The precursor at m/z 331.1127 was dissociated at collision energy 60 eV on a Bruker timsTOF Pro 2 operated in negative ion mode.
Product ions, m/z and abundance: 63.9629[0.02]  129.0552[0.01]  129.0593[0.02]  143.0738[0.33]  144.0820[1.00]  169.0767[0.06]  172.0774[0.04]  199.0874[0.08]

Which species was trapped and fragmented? [M-H]-
What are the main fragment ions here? 199.0874 C12H11N2O-, 172.0774 C11H10NO-, 169.0767 C11H9N2-, 144.0820 C10H10N-, 143.0738 C10H9N-
Formula: C17H20N2O3S
Compound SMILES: O=C(c1cc2c(C)cc(C)cc2[nH]1)N1CC(C2CS(=O)(=O)C2)C1
